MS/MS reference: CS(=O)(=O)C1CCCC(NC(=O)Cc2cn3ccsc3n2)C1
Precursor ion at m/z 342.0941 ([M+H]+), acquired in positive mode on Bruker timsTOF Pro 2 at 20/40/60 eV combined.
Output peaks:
81.0698 = 9, 111.0016 = 14,
137.0173 = 100, 139.0130 = 5,
164.0281 = 14, 165.0120 = 19,
182.0393 = 4, 342.0947 = 92
Ion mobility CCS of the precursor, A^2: 173.3
